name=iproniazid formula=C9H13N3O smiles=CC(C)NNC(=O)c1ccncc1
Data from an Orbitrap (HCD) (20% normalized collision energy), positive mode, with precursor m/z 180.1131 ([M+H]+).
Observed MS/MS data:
80.049:53[C5H6N+] 106.028:32[C6H4NO+] 120.055:32[C6H6N3+] 121.039:314[C6H5N2O+] 123.055:35[C6H7N2O+] 137.058:72[C6H7N3O+] 138.066:999[C6H8N3O+] 180.113:355[C9H14N3O+]
